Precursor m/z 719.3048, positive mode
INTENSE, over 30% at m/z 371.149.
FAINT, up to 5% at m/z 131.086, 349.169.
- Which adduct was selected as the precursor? [2M+Na]+
- Monoisotopic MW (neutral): 348.1586
- Which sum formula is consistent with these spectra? C20H20N4O2
- Report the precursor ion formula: C40H40N8NaO4+
- Peak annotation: 371.149 C20H20N4NaO2+
- Equivalents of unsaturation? 13
- Best-matching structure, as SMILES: c1(OC)cccc(-n2cc(C(=O)N3CCC3Cc3ccccc3)nn2)c1
- Instrument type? Bruker timsTOF Pro 2
- Collision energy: stepped 20/40/60 eV
- Collision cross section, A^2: 275.6
